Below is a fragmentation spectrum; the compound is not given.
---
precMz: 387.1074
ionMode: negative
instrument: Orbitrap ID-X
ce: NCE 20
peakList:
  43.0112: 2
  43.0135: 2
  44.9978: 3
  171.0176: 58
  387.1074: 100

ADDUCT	[M-H]-
FORMULA	C19H15F3N4O2
SMILES	N#Cc1cc(C(=O)Nc2cccc(CN3CCCC3=O)c2)cnc1C(F)(F)F
